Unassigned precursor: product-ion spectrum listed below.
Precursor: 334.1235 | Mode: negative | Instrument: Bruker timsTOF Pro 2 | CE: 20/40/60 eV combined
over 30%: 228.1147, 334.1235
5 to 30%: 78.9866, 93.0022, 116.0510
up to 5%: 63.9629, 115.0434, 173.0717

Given [M-H]-, one obtains M = 334.1235 + 1.0073 = 335.1308 Da.
Neutral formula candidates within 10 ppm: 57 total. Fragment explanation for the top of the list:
C16H21N3O3S +1.2 ppm, 100%
C14H26NO4PS -3.7 ppm, 100%
C10H22N7O2PS +4.3 ppm, 100%
C12H20F2N5O2P -4.5 ppm, 99%
C9H18FN9O2S +5.8 ppm, 100%
Tied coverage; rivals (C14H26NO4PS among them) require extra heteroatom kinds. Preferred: C16H21N3O3S, +1.2 ppm, RDBE 8.
Consistent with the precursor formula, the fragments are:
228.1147 C13H14N3O-, loss of C3H6O2S
173.0717 C10H9N2O-, loss of C6H11NO2S
116.0510 C8H6N-, loss of C8H14N2O3S
93.0022 C2H5O2S-, loss of C14H15N3O
78.9866 CH3O2S-, loss of C15H17N3O
Compound: CS(=O)(=O)CCN1CCN(C(=O)c2cc3ccccc3[nH]2)CC1; Formula: C16H21N3O3S
